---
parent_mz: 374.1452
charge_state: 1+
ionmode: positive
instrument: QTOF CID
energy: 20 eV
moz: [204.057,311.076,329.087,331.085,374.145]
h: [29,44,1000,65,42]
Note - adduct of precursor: [M+H]+. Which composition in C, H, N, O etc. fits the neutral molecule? C18H20FN5OS. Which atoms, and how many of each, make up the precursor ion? C18H21FN5OS+. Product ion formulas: 329.087 C16H14FN4OS+; 311.076 C16H12FN4S+. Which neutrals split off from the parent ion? C2H7N (dimethylamine or ethylamine) to 329.087. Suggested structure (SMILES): N(CC(c1cccs1)N(C)C)C(=O)c1nc(C)n(-c2ccc(F)cc2)n1.
